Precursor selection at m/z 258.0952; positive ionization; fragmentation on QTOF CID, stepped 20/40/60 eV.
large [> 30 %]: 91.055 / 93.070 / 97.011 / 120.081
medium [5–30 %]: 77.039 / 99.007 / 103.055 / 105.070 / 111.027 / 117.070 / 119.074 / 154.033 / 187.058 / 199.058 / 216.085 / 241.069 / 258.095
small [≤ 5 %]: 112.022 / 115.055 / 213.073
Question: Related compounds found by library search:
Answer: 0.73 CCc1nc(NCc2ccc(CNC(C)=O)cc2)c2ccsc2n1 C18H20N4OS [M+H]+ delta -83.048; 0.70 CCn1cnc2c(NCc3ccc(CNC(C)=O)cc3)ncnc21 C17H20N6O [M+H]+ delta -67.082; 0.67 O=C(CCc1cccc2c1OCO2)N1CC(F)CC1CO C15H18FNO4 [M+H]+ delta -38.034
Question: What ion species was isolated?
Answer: [M+H-CH3OH]+
Question: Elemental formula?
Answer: C16H19NO2S
Question: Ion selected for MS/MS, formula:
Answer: C15H16NOS+
Question: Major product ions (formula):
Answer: 120.081 C8H10N+, 97.011 C5H5S+, 91.055 C7H7+
Question: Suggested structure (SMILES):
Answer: COCc1ccc(CNC(=O)CCc2cccs2)cc1
